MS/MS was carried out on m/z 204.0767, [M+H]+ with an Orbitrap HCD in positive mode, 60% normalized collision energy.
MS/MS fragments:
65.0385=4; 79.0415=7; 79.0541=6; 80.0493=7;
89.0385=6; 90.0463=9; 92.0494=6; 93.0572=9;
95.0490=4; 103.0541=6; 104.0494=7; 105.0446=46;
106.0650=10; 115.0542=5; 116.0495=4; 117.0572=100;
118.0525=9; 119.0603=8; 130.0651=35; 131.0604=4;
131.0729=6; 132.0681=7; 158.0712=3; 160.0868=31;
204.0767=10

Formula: C10H9N3O2. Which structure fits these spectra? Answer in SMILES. Cn1nc(-c2ccncc2)cc1C(=O)O.
